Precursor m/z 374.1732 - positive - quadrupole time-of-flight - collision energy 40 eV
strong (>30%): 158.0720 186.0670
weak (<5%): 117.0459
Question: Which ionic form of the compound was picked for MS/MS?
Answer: [M+H]+
Question: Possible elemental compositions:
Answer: C20H19N7O (+2.2 ppm), C25H21F2N (+4.6 ppm), C15H27F3NO4P (+7.9 ppm); 72 CHNOPSFCl formulas within 10 ppm
Question: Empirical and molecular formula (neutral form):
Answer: C20H19N7O
Question: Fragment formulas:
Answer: 186.0670 C10H8N3O+, 158.0720 C9H8N3+
Question: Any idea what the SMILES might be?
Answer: CCc1n[nH]c(-c2ccccc2NC(=O)c2ccc(-c3nnc(C)[nH]3)cc2)n1
